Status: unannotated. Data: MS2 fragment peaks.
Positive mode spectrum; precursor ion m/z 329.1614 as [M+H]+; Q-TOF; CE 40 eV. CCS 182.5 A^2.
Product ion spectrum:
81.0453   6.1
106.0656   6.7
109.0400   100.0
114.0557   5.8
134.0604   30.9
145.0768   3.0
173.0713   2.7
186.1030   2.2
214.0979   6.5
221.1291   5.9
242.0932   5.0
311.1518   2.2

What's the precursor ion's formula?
C17H21N4O3+
What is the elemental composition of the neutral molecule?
C17H20N4O3
Rings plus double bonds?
10
Please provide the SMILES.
Cc1nc(C(=O)Nc2ccc(C)c(C(=O)N3CCOCC3)c2)c[nH]1
